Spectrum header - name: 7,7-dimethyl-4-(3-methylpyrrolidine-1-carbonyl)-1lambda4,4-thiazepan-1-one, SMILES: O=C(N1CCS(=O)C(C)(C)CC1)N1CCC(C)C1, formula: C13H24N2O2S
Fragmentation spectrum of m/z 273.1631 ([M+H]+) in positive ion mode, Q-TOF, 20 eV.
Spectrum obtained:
273.163 100 C13H25N2O2S+
255.153 52 C13H23N2OS+
217.101 21 C9H17N2O2S+
205.101 28 C8H17N2O2S+
199.090 6 C9H15N2OS+
188.074 28 C8H14NO2S+
170.063 6 C8H12NOS+
144.084 16 C7H14NS+
132.012 8 C4H6NO2S+
115.058 5 C6H11S+
112.076 87 C6H10NO+
88.022 36 C3H6NS+
CCS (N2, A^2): 160.4
